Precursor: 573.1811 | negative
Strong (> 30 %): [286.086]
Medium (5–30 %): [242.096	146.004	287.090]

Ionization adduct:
[2M-H]-
From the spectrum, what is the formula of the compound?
C11H17N3O4S
Can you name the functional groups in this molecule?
carboxylic acid; sulfonamide; pyrrolidine; imidazole
Give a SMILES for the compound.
CC(C)C1(C(=O)O)CCN(S(=O)(=O)c2c[nH]cn2)C1
Chemical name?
1-(1H-imidazole-4-sulfonyl)-3-(propan-2-yl)pyrrolidine-3-carboxylic acid
Instrument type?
Bruker timsTOF Pro 2
Collision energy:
20/40/60 eV combined
Collision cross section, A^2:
222.5
